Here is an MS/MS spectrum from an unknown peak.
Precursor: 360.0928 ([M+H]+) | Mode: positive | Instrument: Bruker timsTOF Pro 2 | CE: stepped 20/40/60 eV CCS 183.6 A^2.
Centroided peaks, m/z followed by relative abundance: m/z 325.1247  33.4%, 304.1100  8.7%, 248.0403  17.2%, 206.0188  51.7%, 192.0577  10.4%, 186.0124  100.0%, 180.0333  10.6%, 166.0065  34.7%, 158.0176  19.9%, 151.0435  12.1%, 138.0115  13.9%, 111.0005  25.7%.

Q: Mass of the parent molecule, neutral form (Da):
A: 359.0848
Q: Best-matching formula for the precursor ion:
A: C15H17ClF2N3O3+
Q: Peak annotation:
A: 325.1247 C15H17F2N3O3+, 304.1100 C15H15FN3O3+, 248.0403 C9H9ClF2N3O+, 206.0188 C8H7ClF2NO+
Q: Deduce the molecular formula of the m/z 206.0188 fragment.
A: C8H7ClF2NO+
Q: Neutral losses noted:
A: Cl (a chlorine radical) to 325.1247
Q: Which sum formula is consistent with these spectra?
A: C15H16ClF2N3O3
Q: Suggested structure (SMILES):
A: FC(F)Oc1cc(Cl)ccc1NCc1noc(C2CCOCC2)n1
Q: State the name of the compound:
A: 4-chloro-2-(difluoromethoxy)-N-{[5-(oxan-4-yl)-1,2,4-oxadiazol-3-yl]methyl}aniline
